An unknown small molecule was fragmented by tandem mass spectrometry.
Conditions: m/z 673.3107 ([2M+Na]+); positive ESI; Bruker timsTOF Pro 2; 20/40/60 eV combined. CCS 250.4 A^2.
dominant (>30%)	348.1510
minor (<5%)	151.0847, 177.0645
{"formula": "C16H21F2N3O2", "smiles": "CCC(NC(=O)NC1CCCCNC1=O)c1cc(F)ccc1F"}
